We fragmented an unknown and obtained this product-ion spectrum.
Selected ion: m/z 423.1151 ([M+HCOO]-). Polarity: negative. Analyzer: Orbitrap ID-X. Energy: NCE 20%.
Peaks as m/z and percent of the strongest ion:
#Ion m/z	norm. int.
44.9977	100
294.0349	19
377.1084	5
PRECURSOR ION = C18H17F6N2O3-
NEUTRAL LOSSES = CH2O2 (formic acid from the adduct) to 377.1084
FORMULA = C17H16F6N2O
GROUPS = alcohol, secondary amine, benzene ring, pyridine, piperidine, trifluoromethyl
NAME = mefloquine
SMILES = c1cc(C(F)(F)F)c2nc(C(F)(F)F)cc(C(O)C3CCCCN3)c2c1
